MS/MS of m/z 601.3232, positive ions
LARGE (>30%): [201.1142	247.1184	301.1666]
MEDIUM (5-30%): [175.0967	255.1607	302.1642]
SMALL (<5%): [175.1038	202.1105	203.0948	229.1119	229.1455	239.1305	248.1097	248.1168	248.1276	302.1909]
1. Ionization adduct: [2M+H]+
2. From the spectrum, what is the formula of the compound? C16H20N4O2
3. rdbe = 9
4. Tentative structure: CC(OCC1CC1)C(=O)Nc1cccc(-c2nncn2C)c1
5. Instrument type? Bruker timsTOF Pro 2
6. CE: 60 eV
7. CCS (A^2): 248.1
